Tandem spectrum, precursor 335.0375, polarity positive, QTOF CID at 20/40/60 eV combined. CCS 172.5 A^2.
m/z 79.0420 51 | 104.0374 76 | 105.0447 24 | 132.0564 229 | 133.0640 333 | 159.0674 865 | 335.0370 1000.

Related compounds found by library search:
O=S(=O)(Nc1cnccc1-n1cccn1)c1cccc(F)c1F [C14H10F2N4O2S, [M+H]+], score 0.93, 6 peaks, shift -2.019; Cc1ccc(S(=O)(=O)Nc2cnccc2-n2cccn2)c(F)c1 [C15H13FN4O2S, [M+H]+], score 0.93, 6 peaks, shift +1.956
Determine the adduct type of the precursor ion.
[M+H]+
So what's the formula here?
C14H11ClN4O2S
Identify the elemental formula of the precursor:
C14H12ClN4O2S+
Annotate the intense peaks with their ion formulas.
159.0674 C8H7N4+; 79.0420 C5H5N+
What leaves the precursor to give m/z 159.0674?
C6H5ClO2S
Substructures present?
sulfonamide, benzene ring, pyridine, pyrazole, aryl chloride
Propose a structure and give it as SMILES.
O=S(=O)(Nc1cnccc1-n1cccn1)c1cccc(Cl)c1
